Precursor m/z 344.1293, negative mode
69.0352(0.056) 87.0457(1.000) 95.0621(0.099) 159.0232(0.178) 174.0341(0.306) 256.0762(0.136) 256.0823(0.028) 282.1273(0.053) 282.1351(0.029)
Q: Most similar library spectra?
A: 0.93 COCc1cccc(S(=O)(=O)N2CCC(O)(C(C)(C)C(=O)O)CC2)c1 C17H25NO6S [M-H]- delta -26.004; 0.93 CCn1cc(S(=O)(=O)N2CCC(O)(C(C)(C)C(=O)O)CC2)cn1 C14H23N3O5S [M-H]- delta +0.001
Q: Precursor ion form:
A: [M-H]-
Q: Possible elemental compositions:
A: C15H25ClN3O2P (-2.1 ppm), C14H23N3O5S (+2.1 ppm), C9H21F2N7O3S (-8.4 ppm); 65 CHNOPSFCl formulas within 10 ppm
Q: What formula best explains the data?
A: C14H23N3O5S
Q: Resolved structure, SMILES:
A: Cc1cnn(C)c1S(=O)(=O)N1CCC(O)(C(C)(C)C(=O)O)CC1
Q: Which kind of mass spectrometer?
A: Bruker timsTOF Pro 2
Q: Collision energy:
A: 40 eV
Q: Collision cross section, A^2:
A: 179.1
